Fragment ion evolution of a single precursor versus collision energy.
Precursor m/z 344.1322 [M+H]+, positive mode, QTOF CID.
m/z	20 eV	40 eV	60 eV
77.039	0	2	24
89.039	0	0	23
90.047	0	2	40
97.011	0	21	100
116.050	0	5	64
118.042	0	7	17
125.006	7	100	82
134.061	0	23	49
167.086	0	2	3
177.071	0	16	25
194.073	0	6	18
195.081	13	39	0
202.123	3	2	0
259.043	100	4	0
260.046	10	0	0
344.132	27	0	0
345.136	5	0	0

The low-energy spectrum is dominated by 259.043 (C14H11O3S+), the high-energy spectrum by 97.011 (C5H5S+).
{"formula": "C19H21NO3S", "smiles": "O=C(NC1CCCC1)c1ccccc1CS(=O)(=O)c1ccccc1"}
